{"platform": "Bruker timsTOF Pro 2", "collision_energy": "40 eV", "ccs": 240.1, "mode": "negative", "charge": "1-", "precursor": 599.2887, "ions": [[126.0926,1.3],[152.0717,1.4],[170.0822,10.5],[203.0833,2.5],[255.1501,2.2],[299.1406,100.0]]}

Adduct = [2M-H]-
Neutral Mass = 300.1474
Formula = C17H20N2O3
Precursor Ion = C34H39N4O6-
Rdbe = 9
Smiles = O=C(NC(Cc1c[nH]c2ccccc12)C(=O)O)C1CCCC1
Name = 2-(cyclopentylformamido)-3-(1H-indol-3-yl)propanoic acid
